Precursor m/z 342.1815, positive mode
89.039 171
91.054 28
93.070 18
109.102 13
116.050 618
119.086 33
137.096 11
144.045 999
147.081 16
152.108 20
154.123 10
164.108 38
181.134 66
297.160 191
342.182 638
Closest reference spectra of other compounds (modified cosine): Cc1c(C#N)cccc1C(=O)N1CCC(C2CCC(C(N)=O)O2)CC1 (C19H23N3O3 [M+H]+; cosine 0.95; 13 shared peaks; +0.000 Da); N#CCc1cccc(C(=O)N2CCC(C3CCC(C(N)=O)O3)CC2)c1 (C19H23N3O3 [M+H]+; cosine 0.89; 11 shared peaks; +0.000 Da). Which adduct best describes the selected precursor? [M+H]+. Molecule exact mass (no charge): 341.1739. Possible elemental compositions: C19H23N3O3 (+0.8 ppm), C12H23N9OS (-1.2 ppm), C15H27F3NO2P (+3.1 ppm), C16H30ClF2NS (-3.9 ppm), C11H28ClN7OS (-6.5 ppm); 42 CHNOPSFCl formulas within 10 ppm. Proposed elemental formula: C19H23N3O3. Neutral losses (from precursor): CH3NO (formamide (or NH3 + CO)) to 297.160. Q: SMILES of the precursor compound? Cc1cc(C#N)ccc1C(=O)N1CCC(C2CCC(C(N)=O)O2)CC1. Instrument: Bruker timsTOF Pro 2. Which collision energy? stepped 20/40/60 eV. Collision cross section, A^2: 180.5.
